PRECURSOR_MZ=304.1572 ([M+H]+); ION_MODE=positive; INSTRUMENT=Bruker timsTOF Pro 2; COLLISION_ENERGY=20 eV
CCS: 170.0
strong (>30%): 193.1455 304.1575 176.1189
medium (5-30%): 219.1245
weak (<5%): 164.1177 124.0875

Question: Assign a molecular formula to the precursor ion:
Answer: C15H19FN5O+
Question: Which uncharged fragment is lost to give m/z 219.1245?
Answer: C4H4FN
Question: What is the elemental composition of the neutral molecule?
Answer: C15H18FN5O
Question: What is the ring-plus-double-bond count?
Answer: 9
Question: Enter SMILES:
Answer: CN(C)c1ccc(C2CCCN2C(=O)c2cc(F)c[nH]2)nn1
Question: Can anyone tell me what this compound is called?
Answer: 6-[1-(4-fluoro-1H-pyrrole-2-carbonyl)pyrrolidin-2-yl]-N,N-dimethylpyridazin-3-amine
